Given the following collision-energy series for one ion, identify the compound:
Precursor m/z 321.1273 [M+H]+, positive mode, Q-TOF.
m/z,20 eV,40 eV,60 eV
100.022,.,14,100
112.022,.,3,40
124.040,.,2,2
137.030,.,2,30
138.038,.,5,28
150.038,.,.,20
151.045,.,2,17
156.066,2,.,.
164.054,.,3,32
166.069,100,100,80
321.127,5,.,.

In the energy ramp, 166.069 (C9H12NS+) starts as the base peak and 100.022 (C4H6NS+) ends as it.
FORMULA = C16H20N2O3S
SMILES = COCc1ccc(C(=O)NC2(c3nc(C)cs3)CCCC2)o1
